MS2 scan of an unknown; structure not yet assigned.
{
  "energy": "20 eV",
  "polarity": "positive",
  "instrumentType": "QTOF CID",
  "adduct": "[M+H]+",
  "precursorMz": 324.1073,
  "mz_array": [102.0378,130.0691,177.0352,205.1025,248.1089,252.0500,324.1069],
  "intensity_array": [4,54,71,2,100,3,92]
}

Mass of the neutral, [M+H]+ basis: 324.1073 - 1.0073 = 323.1000 Da
Of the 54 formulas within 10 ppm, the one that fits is C16H18FNO3S (+2.7 ppm, RDBE 8).
Top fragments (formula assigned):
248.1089 C14H15FNO2+, loss of C2H4OS
177.0352 C10H6FO2+, loss of C6H13NOS
130.0691 C6H12NS+, loss of C10H7FO3
102.0378 C4H8NS+, loss of C12H11FO3
Structural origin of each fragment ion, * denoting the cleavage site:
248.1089 *N(CC(*)(C)C)C(=O)c1oc2ccc(F)cc2c1C
177.0352 *C(=O)c1oc2ccc(F)cc2c1C
Verdict: Cc1c(C(=O)N2CCS(=O)C(C)(C)C2)oc2ccc(F)cc12 (formula C16H18FNO3S).
